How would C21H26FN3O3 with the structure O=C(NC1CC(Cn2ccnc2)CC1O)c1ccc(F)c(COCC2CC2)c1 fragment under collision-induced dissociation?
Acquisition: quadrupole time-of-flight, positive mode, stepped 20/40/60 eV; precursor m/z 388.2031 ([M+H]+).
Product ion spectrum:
#	m/z	intensity
1	69.045	6
2	77.039	2
3	79.055	3
4	83.030	3
5	97.065	4
6	104.050	3
7	107.030	2
8	109.045	25
9	123.092	3
10	132.045	2
11	137.040	53
12	152.051	15
13	153.037	12
14	207.082	34
15	316.146	4
16	320.166	8
17	334.157	5
18	388.204	100
